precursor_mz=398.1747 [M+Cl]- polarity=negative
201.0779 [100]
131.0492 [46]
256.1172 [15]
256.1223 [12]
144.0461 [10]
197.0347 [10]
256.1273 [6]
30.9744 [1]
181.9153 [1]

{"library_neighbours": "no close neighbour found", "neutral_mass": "363.2059", "formula": "C21H25N5O", "smiles": "Cc1[nH]nc2ncc(C(=O)NC3CCN(C(C)c4ccccc4)CC3)cc12", "instrument": "Bruker timsTOF Pro 2", "collision_energy": "60 eV", "ccs": "279.5"}
